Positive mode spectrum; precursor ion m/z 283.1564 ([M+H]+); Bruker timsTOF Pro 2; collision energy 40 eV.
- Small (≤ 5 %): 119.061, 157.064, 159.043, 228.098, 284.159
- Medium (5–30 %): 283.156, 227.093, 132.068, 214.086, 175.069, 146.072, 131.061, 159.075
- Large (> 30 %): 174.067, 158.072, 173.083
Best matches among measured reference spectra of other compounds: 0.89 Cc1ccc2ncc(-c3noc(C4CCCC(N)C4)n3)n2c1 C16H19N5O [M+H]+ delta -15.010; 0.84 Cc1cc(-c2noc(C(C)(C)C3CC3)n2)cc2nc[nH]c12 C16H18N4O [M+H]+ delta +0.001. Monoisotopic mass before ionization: 282.1481. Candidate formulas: C8H20ClFN8 (+2.7 ppm), C16H18N4O (+3.8 ppm), C10H20F2N4O3 (-4.3 ppm); 20 CHNOPSFCl formulas within 10 ppm. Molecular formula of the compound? C16H18N4O. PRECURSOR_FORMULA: C16H19N4O+. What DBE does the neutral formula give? 10. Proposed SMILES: c1c(-c2noc(CCCC3CC3)n2)cc2nc[nH]c2c1C.
